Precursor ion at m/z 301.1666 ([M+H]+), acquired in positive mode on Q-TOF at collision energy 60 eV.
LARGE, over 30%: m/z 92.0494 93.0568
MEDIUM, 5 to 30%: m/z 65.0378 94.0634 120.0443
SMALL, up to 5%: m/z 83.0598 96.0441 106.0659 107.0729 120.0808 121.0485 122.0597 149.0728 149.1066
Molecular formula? C16H20N4O2. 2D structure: Cc1ccc(C(=O)N2CCN(Cc3cc(C)no3)CC2)cn1.
